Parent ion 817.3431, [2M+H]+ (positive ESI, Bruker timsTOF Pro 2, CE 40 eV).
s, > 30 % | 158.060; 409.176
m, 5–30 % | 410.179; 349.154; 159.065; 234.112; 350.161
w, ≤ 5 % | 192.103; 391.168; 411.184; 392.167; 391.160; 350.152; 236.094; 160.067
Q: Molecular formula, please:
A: C23H24N2O5
Q: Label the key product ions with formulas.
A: 409.176 C23H25N2O5+; 349.154 C21H21N2O3+; 234.112 C13H16NO3+; 192.103 C11H14NO2+; 158.060 C10H8NO+
Q: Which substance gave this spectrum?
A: 2-[6,7-dimethoxy-2-(1-methyl-1H-indole-3-carbonyl)-1,2,3,4-tetrahydroisoquinolin-1-yl]acetic acid
Q: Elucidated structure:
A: COc1cc2c(cc1OC)C(CC(=O)O)N(C(=O)c1cn(C)c3ccccc13)CC2
